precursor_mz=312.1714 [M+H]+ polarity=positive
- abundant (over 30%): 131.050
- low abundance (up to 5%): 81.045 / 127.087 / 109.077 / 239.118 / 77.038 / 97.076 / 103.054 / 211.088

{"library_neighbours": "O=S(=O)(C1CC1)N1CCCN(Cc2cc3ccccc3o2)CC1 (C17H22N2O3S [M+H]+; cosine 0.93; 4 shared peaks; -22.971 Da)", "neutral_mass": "311.1634", "candidate_formulas": "C18H21N3O2 (+2.4 ppm), C16H26NO3P (-2.9 ppm), C12H23F2N3O4 (-4.9 ppm), C13H27FNO4P (-6.6 ppm); 24 CHNOPSFCl formulas within 10 ppm", "formula": "C18H21N3O2", "precursor_ion": "C18H22N3O2+", "diagnostic_ions": "77.038 = phenyl", "groups": "secondary amine; benzene ring; furan; pyrazole", "smiles": "CCn1nccc1C1OCCC1NCc1ccc2occc2c1", "instrument": "Bruker timsTOF Pro 2", "collision_energy": "40 eV", "ccs": "174.3"}
